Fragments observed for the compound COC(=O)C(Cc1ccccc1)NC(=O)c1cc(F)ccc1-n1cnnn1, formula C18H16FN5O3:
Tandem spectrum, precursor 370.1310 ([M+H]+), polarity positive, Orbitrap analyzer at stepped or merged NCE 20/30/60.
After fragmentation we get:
91.0537, 7; 103.0535, 9; 108.0239, 47; 120.0804, 35; 121.0645, 10; 135.0348, 6; 137.0500, 6; 163.0300, 100; 176.0322, 6; 180.1019, 21; 181.0405, 5; 265.0781, 14; 282.1043, 50
